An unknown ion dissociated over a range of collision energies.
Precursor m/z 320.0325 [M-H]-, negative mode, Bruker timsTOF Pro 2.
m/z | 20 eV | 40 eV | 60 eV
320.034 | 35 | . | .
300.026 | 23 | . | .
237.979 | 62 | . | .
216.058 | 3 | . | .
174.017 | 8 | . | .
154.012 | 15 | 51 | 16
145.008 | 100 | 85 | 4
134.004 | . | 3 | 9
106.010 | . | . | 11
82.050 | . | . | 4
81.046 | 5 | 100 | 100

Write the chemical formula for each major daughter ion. 300.026 C11H8F2N3O3S-; 237.979 C7H3F3NO3S-; 154.012 C7H2F2NO-; 145.008 C4H5N2O2S-
Neutral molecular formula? C11H10F3N3O3S
Predicted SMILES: Cc1[nH]ncc1S(=O)(=O)Nc1cc(C(F)(F)F)ccc1O
